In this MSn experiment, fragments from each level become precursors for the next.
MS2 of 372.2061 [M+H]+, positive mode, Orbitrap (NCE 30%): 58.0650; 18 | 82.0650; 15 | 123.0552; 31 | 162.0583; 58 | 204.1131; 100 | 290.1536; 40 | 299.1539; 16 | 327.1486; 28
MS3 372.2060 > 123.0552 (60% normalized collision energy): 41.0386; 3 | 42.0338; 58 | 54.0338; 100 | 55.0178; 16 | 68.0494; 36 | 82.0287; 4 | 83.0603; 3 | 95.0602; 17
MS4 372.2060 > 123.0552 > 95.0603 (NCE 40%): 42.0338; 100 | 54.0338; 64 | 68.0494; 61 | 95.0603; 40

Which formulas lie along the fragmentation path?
C16H30N5O3S+ -(C10H23N3O2S)-> C6H7N2O+ -(CO)-> C5H7N2+
1. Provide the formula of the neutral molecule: C16H29N5O3S
2. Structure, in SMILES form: CCN(C1CCN(C(=O)C(c2cncn2C)N(C)C)CC1)S(C)(=O)=O
